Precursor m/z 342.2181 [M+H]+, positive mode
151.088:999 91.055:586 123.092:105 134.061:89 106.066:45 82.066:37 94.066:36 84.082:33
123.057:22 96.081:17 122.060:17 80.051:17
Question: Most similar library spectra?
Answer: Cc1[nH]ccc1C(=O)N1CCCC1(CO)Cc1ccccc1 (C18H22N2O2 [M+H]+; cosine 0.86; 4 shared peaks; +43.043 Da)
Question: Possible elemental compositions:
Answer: C15H30F3N3S (-1.3 ppm), C20H27N3O2 (+1.5 ppm), C12H31N5O4S (+3.4 ppm), C10H28FN9OS (-3.9 ppm), C12H28FN5O5 (+9.9 ppm); 29 CHNOPSFCl formulas within 10 ppm
Question: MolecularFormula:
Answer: C20H27N3O2
Question: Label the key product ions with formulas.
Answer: 151.088 C8H11N2O+; 123.092 C7H11N2+; 91.055 C7H7+
Question: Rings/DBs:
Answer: 9
Question: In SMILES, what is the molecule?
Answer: CC(C)CN(Cc1ccccc1)C(=O)c1cc(C2CCNCC2)no1
Question: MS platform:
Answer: Bruker timsTOF Pro 2
Question: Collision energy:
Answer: 40 eV
Question: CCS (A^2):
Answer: 193.3
